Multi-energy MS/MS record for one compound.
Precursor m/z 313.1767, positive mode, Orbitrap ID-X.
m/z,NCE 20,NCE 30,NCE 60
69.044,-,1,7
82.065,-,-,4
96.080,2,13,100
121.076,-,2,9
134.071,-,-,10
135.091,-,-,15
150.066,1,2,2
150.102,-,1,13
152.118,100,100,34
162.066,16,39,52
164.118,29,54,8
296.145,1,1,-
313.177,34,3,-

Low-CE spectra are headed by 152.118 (C8H14N3+); high-CE spectra are headed by 96.080 (C6H10N+).
The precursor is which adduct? [M+H]+. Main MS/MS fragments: 164.118 C9H14N3+, 162.066 C8H8N3O+, 152.118 C8H14N3+, 150.102 C8H12N3+, 135.091 C8H11N2+, 96.080 C6H10N+. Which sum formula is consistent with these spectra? C16H20N6O. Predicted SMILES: COc1ccc2[nH]c(CN3CCC(c4ncc[nH]4)CC3)nc2n1.
